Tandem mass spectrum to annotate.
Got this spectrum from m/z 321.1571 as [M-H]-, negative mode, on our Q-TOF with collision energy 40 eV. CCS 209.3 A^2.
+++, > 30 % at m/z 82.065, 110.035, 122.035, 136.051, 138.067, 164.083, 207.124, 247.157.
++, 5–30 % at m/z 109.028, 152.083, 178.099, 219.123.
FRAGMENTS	247.157 C13H19N4O-, 207.124 C10H15N4O-, 164.083 C8H10N3O-, 138.067 C6H8N3O-, 136.051 C6H6N3O-, 122.035 C5H4N3O-, 110.035 C4H4N3O-, 82.065 C5H8N-
FORMULA	C15H22N4O4
GROUPS	carboxylic acid, tertiary amine, piperazine, pyrimidine
SMILES	CCOc1cc(N2CCN(C3(C(=O)O)CCOC3)CC2)ncn1
NAME	3-[4-(6-ethoxypyrimidin-4-yl)piperazin-1-yl]oxolane-3-carboxylic acid
